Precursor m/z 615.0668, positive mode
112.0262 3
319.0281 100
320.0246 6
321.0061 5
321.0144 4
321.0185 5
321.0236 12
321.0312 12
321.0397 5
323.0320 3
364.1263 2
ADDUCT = [2M+Na]+
FORMULA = C13H13ClN2O2S
INSTRUMENT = Bruker timsTOF Pro 2
COLLISION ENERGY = 60 eV
CCS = 221.8
